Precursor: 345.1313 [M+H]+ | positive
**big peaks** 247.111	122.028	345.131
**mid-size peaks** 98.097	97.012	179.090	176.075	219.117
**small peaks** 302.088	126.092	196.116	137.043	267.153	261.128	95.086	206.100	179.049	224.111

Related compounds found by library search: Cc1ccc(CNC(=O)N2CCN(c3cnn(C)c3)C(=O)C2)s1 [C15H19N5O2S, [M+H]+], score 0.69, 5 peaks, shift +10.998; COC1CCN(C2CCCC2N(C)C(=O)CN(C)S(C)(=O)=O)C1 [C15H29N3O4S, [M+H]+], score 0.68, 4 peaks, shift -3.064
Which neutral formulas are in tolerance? C15H24N2O3S2 (+3.5 ppm), C20H18F2O3 (+4.7 ppm), C11H22ClFN4O5 (-6.5 ppm); 77 CHNOPSFCl formulas within 10 ppm
Which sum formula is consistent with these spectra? C15H24N2O3S2
Give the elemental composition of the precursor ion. C15H25N2O3S2+
2D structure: CN(CC(=O)N1CCCCCC1Cc1cccs1)S(C)(=O)=O
What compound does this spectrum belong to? N-methyl-N-(2-oxo-2-{2-[(thiophen-2-yl)methyl]azepan-1-yl}ethyl)methanesulfonamide
Instrument: Bruker timsTOF Pro 2
Collision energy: 20/40/60 eV combined
CCS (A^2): 172.6
